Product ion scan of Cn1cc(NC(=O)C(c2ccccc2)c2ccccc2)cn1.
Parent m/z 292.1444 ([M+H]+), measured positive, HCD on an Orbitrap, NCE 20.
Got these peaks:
# M/Z Abundance label
98.0712 9 C4H8N3+
136.0506 4 C6H6N3O+
167.0855 24 C13H11+
171.0919 3
186.1026 26 C11H12N3+
214.0976 13 C12H12N3O+
292.1445 100 C18H18N3O+
